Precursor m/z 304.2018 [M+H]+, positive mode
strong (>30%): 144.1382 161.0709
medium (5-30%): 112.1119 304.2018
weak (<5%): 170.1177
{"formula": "C17H25N3O2", "precursor_ion": "C17H26N3O2+", "smiles": "COC1CCN(C(=O)Nc2cccc(C3CC3)n2)CC1(C)C", "instrument": "Orbitrap ID-X", "collision_energy": "NCE 30"}
